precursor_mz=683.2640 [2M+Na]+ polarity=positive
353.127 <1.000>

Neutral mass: 330.1380. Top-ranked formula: C18H19FN2O3. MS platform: Bruker timsTOF Pro 2. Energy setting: 40 eV. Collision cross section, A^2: 248.6.
